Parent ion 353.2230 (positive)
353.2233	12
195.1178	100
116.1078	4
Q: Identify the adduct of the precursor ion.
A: [M+H]+
Q: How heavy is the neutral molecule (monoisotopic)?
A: 352.2151
Q: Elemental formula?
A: C22H28N2O2
Q: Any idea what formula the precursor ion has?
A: C22H29N2O2+
Q: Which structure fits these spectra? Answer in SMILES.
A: Cc1cccc(C(NC(=O)N2CCC(CO)CC2)c2cccc(C)c2)c1
Q: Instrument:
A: Bruker timsTOF Pro 2
Q: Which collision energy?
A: 20 eV
Q: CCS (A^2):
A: 194.8
